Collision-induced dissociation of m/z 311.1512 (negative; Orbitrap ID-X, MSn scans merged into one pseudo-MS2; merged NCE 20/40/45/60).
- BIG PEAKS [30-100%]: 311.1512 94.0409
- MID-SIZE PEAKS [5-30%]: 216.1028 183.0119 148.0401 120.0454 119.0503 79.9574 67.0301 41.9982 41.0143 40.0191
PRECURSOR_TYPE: [M-H]-
Q: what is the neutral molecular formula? C17H20N4O2
Structure, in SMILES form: O=C(NCc1cccc(O)c1)C1CCN(c2cnccn2)CC1
